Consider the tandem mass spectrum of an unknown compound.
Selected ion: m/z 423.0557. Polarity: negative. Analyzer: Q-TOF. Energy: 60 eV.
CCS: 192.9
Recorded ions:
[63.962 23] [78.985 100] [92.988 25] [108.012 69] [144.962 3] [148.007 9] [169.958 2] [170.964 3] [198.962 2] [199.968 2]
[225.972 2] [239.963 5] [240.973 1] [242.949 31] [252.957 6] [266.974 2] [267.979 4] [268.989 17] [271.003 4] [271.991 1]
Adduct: [M-H]-
Formula: C16H22Cl2N2O5S
Smiles: CCOC(=O)C(c1cc(Cl)cc(Cl)c1)N(CC)C(=O)CN(C)S(C)(=O)=O
